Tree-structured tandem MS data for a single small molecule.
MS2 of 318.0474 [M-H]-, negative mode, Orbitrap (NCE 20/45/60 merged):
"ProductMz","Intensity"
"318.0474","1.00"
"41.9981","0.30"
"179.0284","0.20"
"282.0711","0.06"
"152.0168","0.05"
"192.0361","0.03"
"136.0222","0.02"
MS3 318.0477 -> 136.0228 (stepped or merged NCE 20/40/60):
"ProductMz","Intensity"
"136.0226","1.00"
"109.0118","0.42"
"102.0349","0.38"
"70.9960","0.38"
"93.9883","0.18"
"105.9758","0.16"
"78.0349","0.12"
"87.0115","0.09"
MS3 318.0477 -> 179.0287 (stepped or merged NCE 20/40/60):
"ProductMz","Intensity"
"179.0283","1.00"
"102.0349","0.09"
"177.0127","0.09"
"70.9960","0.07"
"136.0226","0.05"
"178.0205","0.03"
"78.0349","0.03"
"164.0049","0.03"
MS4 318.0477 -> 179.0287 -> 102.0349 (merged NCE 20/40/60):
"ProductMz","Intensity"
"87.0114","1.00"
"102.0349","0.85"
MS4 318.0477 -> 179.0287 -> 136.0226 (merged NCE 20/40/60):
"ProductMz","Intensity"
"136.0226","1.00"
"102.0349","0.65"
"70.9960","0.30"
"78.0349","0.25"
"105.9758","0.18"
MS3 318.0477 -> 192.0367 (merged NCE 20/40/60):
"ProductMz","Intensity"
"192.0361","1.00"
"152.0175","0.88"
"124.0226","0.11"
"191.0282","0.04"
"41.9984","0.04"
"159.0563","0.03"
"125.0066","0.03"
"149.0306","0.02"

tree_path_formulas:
C15H13ClN3OS- -(C7H6ClN)-> C8H7N2OS- -(CH3NOS)-> C7H4N-
C15H13ClN3OS- -(C7H6ClN)-> C8H7N2OS- -(CHNO)-> C7H6NS-
{"formula": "C15H14ClN3OS", "smiles": "Cc1sc2nc(CNc3ccccc3Cl)[nH]c(=O)c2c1C", "name": "2-[(2-chloroanilino)methyl]-5,6-dimethylthieno[2,3-d]pyrimidin-4(3H)-one"}
